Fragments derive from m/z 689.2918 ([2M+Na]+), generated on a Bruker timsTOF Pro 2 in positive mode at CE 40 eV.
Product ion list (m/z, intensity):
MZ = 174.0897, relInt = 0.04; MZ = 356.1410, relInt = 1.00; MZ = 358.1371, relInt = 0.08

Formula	C17H23N3O2S
Precursor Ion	C34H46N6NaO4S2+
Fragments	174.0897 C9H13NNaO+
Rdbe	8
Smiles	n1c(C)csc1C(CC)NC(=O)NCCc1ccccc1OC
